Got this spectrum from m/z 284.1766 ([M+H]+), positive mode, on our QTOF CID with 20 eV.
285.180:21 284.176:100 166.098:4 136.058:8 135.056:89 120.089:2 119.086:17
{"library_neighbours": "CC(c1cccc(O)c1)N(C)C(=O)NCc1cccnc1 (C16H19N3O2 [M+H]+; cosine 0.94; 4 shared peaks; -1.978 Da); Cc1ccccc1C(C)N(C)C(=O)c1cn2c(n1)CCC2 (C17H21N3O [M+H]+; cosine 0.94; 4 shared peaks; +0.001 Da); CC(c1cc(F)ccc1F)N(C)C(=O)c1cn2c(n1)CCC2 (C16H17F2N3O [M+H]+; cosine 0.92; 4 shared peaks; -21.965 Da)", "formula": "C17H21N3O", "name": "N-methyl-N-[2-(2-methylphenyl)ethyl]-5H,6H,7H-pyrrolo[1,2-a]imidazole-2-carboxamide", "smiles": "Cc1ccccc1CCN(C)C(=O)c1cn2c(n1)CCC2"}
